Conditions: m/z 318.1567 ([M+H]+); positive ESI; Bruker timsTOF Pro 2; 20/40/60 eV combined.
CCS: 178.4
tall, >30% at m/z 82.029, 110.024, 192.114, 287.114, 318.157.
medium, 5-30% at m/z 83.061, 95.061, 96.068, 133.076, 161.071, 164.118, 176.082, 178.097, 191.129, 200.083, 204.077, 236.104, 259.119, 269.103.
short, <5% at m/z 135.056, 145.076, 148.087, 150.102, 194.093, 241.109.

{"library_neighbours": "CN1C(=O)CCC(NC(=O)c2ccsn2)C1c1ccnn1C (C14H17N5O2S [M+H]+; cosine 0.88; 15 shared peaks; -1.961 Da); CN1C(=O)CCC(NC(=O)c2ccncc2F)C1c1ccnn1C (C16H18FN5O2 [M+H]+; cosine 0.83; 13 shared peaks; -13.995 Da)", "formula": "C15H19N5O3", "fragments": "287.114 C14H15N4O3+; 269.103 C14H13N4O2+; 259.119 C13H15N4O2+; 192.114 C10H14N3O+; 164.118 C9H14N3+; 133.076 C8H9N2+; 110.024 C5H4NO2+; 82.029 C4H4NO+", "neutral_losses": "CH5N (methylamine) to 287.114", "name": "3-methyl-N-[(2R,3R)-1-methyl-2-(1-methyl-1H-pyrazol-5-yl)-6-oxopiperidin-3-yl]-1,2-oxazole-5-carboxamide", "smiles": "Cn1nccc1C1C(NC(=O)c2cc(C)no2)CCC(=O)N1C"}
